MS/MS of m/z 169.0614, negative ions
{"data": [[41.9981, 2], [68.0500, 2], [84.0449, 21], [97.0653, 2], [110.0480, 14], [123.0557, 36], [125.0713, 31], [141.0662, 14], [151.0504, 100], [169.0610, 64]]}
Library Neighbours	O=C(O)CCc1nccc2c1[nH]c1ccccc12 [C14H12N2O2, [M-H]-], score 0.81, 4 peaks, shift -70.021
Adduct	[M-H]-
Neutral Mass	170.0691
Formula	C7H10N2O3
Fragments	151.0504 C7H7N2O2-, 125.0713 C6H9N2O-, 123.0557 C6H7N2O-, 110.0480 C5H6N2O-, 84.0449 C4H6NO-
Diagnostic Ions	41.9981 = cyanate
Smiles	CC1=NN(C)C(=O)C1CC(=O)O
Name	2-(1,3-dimethyl-5-oxo-4,5-dihydro-1H-pyrazol-4-yl)acetic acid
Instrument	Orbitrap ID-X
Collision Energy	NCE 20
